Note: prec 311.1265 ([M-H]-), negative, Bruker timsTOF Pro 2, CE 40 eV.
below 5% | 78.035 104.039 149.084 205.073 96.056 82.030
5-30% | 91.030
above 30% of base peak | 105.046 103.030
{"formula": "C15H16N6O2", "smiles": "n1(C)cc(C#N)cc1C(=O)NC1CCN(c2cnn(C)c2)C1=O"}
